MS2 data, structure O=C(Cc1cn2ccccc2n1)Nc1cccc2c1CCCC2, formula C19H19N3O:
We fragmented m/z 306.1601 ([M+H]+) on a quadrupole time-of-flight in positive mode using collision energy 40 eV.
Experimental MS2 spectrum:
Dominant (> 30 %) | 131.061 [C8H7N2+]
Intermediate (5–30 %) | 105.045,159.056 [C9H7N2O+]
Minor (≤ 5 %) | 288.150 [C19H18N3+],133.077 [C8H9N2+]
